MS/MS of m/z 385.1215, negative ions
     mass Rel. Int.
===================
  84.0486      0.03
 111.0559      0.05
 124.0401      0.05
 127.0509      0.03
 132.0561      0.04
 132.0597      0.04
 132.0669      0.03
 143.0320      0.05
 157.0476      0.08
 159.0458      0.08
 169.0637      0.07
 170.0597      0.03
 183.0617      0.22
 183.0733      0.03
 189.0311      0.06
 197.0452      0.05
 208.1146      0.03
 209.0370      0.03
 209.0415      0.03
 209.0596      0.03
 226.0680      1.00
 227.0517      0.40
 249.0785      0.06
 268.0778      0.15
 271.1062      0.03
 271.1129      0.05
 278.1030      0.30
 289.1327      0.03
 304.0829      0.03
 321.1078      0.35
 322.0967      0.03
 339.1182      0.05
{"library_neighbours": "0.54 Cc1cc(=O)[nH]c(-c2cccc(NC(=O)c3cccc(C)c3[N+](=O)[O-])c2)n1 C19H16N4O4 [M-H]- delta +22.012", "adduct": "[M+HCOO]-", "candidate_formulas": "C16H18F2N2O4 (-0.5 ppm), C16H21FN2O3S (-7.0 ppm), C17H25O3PS (-8.5 ppm); 71 CHNOPSFCl formulas within 10 ppm", "formula": "C16H18F2N2O4", "fragments": "226.0680 C11H10F2NO2-, 157.0476 C8H7F2O-, 124.0401 C6H6NO2-", "smiles": "NC(=O)C1CC(O)CN1C(=O)C1CC1c1ccc(OC(F)F)cc1", "instrument": "Bruker timsTOF Pro 2", "collision_energy": "40 eV", "ccs": "186.8"}
